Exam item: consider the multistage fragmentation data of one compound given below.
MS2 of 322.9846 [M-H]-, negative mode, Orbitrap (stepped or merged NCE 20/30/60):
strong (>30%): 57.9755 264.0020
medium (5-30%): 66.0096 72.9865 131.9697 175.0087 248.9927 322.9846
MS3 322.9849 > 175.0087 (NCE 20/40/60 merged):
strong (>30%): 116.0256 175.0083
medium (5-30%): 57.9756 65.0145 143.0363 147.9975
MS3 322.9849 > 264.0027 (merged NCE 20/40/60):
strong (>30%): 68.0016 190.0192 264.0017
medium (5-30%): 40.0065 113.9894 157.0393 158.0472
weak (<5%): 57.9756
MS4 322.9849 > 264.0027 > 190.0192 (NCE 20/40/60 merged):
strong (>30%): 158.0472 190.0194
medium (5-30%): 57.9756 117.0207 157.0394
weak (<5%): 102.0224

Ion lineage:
C10H7N6OS3- -(CHNS)-> C9H6N5OS2-
Deduce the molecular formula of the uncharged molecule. C10H8N6OS3
Common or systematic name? 2-[(5-amino-1,3,4-thiadiazol-2-yl)sulfanyl]-N-(2,1,3-benzothiadiazol-4-yl)acetamide
Give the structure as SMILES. Nc1nnc(SCC(=O)Nc2cccc3nsnc23)s1
